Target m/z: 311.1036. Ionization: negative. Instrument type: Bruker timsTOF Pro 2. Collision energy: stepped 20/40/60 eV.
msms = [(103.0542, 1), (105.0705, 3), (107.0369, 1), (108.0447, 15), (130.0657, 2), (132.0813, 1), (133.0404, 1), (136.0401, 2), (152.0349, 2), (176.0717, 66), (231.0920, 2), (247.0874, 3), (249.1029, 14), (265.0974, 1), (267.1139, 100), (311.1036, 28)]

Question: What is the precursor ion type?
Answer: [M-H]-
Question: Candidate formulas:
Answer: C17H16N2O4 (-0.4 ppm), C7H18Cl2N10 (+5.1 ppm), C9H17FN4O7 (+8.8 ppm), C13H26ClO2PS (+9.3 ppm); 55 CHNOPSFCl formulas within 10 ppm
Question: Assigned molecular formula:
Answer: C17H16N2O4
Question: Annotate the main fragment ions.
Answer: 267.1139 C16H15N2O2-; 176.0717 C10H10NO2-; 108.0447 C6H6NO-
Question: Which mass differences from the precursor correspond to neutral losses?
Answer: CO2 (carbon dioxide) to 267.1139
Question: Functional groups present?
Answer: carboxylic acid; amide; benzene ring; pyridine
Question: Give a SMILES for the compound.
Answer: O=c1[nH]c(C)ccc1C(=O)N1Cc2ccccc2CC1C(=O)O
